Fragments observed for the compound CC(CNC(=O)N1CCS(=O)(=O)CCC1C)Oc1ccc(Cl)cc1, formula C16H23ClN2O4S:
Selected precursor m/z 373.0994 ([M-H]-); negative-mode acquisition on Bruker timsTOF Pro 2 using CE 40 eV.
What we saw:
m/z: 63.963,98.098,126.995,162.059,166.041
Relative: 207,53,1000,924,33
assignment: O2S-,C6H12N-,C6H4ClO-,C6H12NO2S-,C9H9ClN-
